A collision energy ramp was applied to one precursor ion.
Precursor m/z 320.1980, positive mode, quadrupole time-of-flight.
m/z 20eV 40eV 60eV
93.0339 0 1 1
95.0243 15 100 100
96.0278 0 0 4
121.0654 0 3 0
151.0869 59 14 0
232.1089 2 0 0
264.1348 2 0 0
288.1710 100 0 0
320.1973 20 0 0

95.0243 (C4H3N2O+) becomes the base peak at high energy, while 288.1710 (C16H22N3O2+) holds that role at low energy.
adduct	[M+H]+
fragments	288.1710 C16H22N3O2+, 151.0869 C8H11N2O+, 95.0243 C4H3N2O+
formula	C17H25N3O3
smiles	COC(=O)C1C2CCC(C2)C1NC(=O)c1cnn(C(C)(C)C)c1
